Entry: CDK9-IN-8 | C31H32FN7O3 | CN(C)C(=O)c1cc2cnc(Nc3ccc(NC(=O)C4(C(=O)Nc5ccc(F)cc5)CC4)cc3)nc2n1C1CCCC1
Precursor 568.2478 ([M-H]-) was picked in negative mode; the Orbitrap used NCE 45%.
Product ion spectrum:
STRONG (>30%): 178.0666	363.1928	110.0407	294.1225. MEDIUM (5-30%): 389.1720	321.1096	431.2189	319.0938	176.0512	136.0199. WEAK (<5%): 320.1020	160.0562	361.1406	295.1298	67.0185	362.1494	55.0185.
